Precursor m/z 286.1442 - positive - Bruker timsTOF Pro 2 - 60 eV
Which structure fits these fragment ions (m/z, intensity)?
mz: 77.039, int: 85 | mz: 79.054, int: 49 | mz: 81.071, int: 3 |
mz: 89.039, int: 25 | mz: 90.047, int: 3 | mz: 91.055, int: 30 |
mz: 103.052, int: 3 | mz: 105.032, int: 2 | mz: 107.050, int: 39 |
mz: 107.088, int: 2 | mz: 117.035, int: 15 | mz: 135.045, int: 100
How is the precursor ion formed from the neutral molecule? [M+H]+
Neutral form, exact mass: 285.1365
Annotate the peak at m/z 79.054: C6H7+
Which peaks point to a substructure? 91.055 = benzyl/tropylium; 77.039 = phenyl
Provide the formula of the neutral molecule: C17H19NO3
Substructure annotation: carboxylic acid; amide; benzene ring
Deduced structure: O=C(O)c1cccc(CNC(=O)C2C3C4CCC(C4)C23)c1
